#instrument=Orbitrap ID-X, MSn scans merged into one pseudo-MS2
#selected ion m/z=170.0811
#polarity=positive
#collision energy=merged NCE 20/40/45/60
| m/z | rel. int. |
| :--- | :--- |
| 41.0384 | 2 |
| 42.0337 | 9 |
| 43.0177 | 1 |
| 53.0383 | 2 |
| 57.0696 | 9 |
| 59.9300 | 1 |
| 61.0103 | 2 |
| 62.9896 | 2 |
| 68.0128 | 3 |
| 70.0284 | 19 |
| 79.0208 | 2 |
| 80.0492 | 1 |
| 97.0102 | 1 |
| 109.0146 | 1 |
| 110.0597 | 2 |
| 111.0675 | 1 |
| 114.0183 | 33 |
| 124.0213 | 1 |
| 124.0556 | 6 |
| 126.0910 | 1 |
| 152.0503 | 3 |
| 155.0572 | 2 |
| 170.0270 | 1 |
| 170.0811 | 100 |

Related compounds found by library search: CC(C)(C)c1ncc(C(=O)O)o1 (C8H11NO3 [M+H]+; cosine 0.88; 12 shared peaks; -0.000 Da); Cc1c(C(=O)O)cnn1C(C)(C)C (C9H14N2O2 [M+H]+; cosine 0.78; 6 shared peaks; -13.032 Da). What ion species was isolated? [M+H]+. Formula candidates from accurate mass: C8H11NO3 (-0.4 ppm), C6H13F2NS (+0.9 ppm). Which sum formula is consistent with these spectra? C8H11NO3. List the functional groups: carboxylic acid. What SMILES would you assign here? CC(C)(C)c1ocnc1C(=O)O. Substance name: 5-tert-butyl-1,3-oxazole-4-carboxylic acid.
